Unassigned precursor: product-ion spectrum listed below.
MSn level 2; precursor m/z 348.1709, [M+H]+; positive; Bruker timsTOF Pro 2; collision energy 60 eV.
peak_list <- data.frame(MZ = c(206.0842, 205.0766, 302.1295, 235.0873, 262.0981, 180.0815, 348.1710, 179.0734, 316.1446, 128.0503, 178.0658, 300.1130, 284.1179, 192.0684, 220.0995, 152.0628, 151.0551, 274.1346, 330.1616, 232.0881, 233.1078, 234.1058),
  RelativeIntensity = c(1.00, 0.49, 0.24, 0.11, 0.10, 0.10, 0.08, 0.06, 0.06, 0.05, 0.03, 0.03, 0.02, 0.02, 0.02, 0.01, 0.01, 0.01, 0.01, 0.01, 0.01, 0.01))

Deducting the [M+H]+ adduct from the precursor gives 348.1709 - 1.0073 = 347.1636 Da.
Of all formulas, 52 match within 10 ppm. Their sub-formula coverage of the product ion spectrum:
C14H26F4NO2P -0.3 ppm, 88%
C21H21N3O2 +0.7 ppm, 98%
C13H22F5N3O2 +1.2 ppm, 86%
C13H25N5O4S +2.6 ppm, 88%
C14H18FN9O +5.2 ppm, 78%
best_formula=C21H21N3O2 ppm_error=+0.7 rdbe=13
Fragment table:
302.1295 C19H16N3O+, loss of C2H6O
262.0981 C16H12N3O+, loss of C5H10O
235.0873 C15H11N2O+, loss of C6H11NO
206.0842 C14H10N2+, loss of C7H12NO2
205.0766 C14H9N2+, loss of C7H13NO2
Annotated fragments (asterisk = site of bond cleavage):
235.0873 *C(=O)c1cc(-c2ccncc2)nc2ccccc12
206.0842 *c1cc(-c2ccncc2)nc2ccccc12
205.0766 *c1cc(-c2ccncc2)nc2ccccc12
The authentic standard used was [(3S,4S)-4-methyl-1-[2-(pyridin-4-yl)quinoline-4-carbonyl]pyrrolidin-3-yl]methanol, C21H21N3O2, SMILES O=C(c1cc(-c2ccncc2)nc2ccccc12)N1CC(C)C(CO)C1.
